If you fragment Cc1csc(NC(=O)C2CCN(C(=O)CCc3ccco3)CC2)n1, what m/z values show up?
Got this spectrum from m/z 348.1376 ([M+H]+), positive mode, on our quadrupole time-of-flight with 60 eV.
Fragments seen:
{"mass_to_charge": [117.0288,115.0329,112.0762,94.0653,88.0217,84.0810,81.0337,73.0109],
 "y": [5,100,28,9,10,33,29,9]}
